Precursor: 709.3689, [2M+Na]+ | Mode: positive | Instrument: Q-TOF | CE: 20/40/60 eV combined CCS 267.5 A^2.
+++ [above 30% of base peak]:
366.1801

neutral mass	343.1896
formula	C19H25N3O3
